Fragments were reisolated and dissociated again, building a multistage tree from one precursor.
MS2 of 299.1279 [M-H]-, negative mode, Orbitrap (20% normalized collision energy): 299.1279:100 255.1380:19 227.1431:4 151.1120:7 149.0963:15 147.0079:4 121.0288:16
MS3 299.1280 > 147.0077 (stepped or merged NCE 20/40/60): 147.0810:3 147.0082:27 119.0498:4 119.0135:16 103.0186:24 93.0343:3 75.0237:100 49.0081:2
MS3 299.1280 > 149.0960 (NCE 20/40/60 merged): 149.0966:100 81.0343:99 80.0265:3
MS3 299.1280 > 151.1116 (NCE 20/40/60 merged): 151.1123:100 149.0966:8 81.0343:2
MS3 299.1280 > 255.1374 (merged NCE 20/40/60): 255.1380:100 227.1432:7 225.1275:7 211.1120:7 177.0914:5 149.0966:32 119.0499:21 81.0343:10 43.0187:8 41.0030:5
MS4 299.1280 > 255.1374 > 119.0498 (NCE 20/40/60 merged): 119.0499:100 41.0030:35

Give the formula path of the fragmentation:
C18H19O4- -(C10H16O)-> C8H3O3-
C18H19O4- -(C8H4O3)-> C10H15O-
C18H19O4- -(CO2)-> C17H19O2- -(C9H12O)-> C8H7O-
Q: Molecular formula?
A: C18H20O4
Q: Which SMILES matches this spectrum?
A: O=C(O)c1ccccc1C(=O)OC1CC2CC1C1CCCC21
